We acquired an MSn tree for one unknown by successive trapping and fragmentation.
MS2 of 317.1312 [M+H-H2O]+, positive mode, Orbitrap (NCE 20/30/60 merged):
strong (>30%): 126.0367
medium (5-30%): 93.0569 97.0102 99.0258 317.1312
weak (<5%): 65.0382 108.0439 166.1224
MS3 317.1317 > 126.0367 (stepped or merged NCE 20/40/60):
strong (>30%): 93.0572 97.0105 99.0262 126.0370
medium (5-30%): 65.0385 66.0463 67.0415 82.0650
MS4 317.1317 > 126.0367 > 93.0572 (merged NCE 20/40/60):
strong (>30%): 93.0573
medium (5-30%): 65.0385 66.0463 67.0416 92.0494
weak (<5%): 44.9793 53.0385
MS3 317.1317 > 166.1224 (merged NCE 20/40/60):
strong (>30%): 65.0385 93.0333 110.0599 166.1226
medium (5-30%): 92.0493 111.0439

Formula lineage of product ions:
C17H21N2O2S+ -(C11H13NO2)-> C6H8NS+ -(HS)-> C6H7N+
C17H21N2O2S+ -(C7H5NOS)-> C10H16NO+
Suggest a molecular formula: C17H22N2O3S. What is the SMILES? C(CC)COc1ccc(NC(=O)NCC(O)c2cccs2)cc1.
